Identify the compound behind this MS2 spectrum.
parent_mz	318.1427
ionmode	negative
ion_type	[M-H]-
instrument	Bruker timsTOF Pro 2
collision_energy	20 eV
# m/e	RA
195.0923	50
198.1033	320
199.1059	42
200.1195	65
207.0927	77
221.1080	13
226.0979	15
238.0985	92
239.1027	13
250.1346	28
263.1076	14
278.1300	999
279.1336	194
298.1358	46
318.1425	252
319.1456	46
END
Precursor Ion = C17H18F2N3O-
Fragments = 298.1358 C17H17FN3O-, 278.1300 C17H16N3O-, 238.0985 C14H12N3O-, 200.1195 C12H14N3-, 198.1033 C12H12N3-
Neutral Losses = FH (hydrogen fluoride) to 298.1358
Formula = C17H19F2N3O
Rdbe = 9
Groups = amide; benzene ring; piperidine; imidazole
Name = rac-2-{1-[(1R,3S)-2,2-difluoro-3-methylcyclopropanecarbonyl]piperidin-2-yl}-1H-1,3-benzodiazole
Smiles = CC1C(C(=O)N2CCCCC2c2nc3ccccc3[nH]2)C1(F)F
